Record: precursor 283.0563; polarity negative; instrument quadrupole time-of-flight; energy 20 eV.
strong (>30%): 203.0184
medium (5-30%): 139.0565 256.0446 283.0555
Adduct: [M-H]-
Formula: C12H13FN2O3S
Fragments: 256.0446 C11H11FNO3S-, 203.0184 C8H8FO3S-, 139.0565 C8H8FO-
Smiles: COc1ccc(S(=O)(=O)NC2(C#N)CC2)c(C)c1F
